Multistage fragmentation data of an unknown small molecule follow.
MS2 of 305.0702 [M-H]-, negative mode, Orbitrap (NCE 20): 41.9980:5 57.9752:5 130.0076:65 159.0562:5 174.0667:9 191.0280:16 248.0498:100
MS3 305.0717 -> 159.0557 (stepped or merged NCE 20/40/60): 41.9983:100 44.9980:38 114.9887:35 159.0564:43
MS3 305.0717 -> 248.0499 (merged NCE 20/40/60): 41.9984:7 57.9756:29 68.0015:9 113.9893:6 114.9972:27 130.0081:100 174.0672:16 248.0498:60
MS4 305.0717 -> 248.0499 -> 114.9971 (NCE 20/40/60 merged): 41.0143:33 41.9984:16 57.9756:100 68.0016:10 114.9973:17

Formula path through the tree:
C13H13N4O3S- -(C2H3NO)-> C11H10N3O2S- -(C8H7NO)-> C3H3N2OS-
{"formula": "C13H14N4O3S", "smiles": "CNC(=O)NC(=O)CSc1nnc(Cc2ccccc2)o1"}
